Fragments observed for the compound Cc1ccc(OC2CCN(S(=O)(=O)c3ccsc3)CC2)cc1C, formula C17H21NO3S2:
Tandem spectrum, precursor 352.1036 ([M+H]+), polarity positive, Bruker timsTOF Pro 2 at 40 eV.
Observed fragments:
175.9840 <10> C5H6NO2S2+, 146.9570 <100> C4H3O2S2+, 123.0803 <3> C8H11O+, 122.0729 <5> C8H10O+, 98.9903 <6>, 84.0812 <33> C5H10N+, 82.9955 <12> C4H3S+, 82.0656 <6> C5H8N+
CCS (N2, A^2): 184.3
